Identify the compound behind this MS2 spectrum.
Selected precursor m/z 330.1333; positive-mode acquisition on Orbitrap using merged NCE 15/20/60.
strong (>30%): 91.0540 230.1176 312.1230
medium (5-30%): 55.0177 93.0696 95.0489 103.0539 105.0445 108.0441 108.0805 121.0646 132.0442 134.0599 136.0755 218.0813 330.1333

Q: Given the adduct [M+H]+, what is the neutral mass? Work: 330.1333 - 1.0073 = 329.1260 Da.
Considering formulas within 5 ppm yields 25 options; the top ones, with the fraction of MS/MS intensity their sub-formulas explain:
C16H21F2NO2S -0.3 ppm, 97%
C18H19NO5 -0.9 ppm, 97%
C11H19N7O3S -3.0 ppm, 100%
C15H20FNO6 -4.4 ppm, 80%
Tie-break: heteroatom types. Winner C18H19NO5 (-0.9 ppm, RDBE 10); runner-up C11H19N7O3S needs more element kinds.
My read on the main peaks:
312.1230 C18H18NO4+, loss of water (H2O)
230.1176 C14H16NO2+, loss of C4H4O3
121.0646 C8H9O+, loss of C10H11NO4
95.0489 C6H7O+, loss of C12H13NO4
91.0540 C7H7+, loss of C11H13NO5
Suggested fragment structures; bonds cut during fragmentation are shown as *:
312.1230 *C(=O)CCC(=O)Nc1ccc(OCCOc2ccccc2)cc1
230.1176 *Nc1ccc(OCCOc2ccccc2)cc1
121.0646 *CCOc1ccccc1
95.0489 *Oc1ccccc1
Hit: 4-oxo-4-[4-(2-phenoxyethoxy)anilino]butanoic acid, C18H19NO5, O=C(O)CCC(=O)Nc1ccc(OCCOc2ccccc2)cc1
